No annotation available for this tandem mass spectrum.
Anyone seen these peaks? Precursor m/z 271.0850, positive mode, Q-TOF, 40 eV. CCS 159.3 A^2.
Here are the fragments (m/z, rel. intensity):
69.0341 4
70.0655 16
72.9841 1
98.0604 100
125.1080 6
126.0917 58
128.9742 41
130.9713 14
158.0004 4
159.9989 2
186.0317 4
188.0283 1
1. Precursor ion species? [M+H]+
2. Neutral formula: C12H15ClN2O3
3. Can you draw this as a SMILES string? O=C(NCCCN1CCCC1=O)c1ccc(Cl)o1
